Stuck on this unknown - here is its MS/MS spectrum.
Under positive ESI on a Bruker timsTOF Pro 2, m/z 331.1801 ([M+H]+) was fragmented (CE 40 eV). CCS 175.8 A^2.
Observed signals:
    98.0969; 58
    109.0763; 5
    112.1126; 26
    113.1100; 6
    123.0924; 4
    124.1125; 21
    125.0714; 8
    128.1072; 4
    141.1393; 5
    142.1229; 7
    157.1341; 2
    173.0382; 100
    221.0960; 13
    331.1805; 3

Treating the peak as [M+H]+ leaves a neutral of 331.1801 - 1.0073 = 330.1728 Da.
Of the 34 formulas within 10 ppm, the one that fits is C14H26N4O3S (+0.8 ppm, RDBE 4).
Candidate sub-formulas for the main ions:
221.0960 C8H17N2O3S+, loss of C6H10N2
173.0382 C6H9N2O2S+, loss of C8H18N2O
142.1229 C8H16NO+, loss of C6H11N3O2S
141.1393 C8H17N2+, loss of C6H10N2O3S
128.1072 C7H14NO+, loss of C7H13N3O2S
124.1125 C8H14N+, loss of C6H13N3O3S
112.1126 C7H14N+, loss of C7H13N3O3S
109.0763 C6H9N2+, loss of C8H18N2O3S
98.0969 C6H12N+, loss of C8H15N3O3S
Annotated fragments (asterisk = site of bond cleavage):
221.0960 *S(=O)(=O)NCC(O)CN1CCCCC1
173.0382 *S(=O)(=O)c1c(C)nn(C)c1C
142.1229 *CC(O)CN1CCCCC1
141.1393 *NCC(*)CN1CCCCC1
Pretty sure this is Cc1nn(C)c(C)c1S(=O)(=O)NCC(O)CN1CCCCC1 - formula checks out as C14H26N4O3S.
